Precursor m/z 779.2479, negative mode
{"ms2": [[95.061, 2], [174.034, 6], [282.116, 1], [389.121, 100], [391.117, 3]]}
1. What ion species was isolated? [2M-H]-
2. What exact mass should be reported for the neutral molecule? 390.1274
3. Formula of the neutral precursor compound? C17H19FN6O2S
4. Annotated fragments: 174.034 C5H8N3O2S-
5. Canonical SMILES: CCn1cc(S(=O)(=O)NC2CCc3nnc(-c4ccc(F)cc4)n3C2)cn1
6. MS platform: Bruker timsTOF Pro 2
7. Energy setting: 20/40/60 eV combined
8. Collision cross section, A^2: 262.0
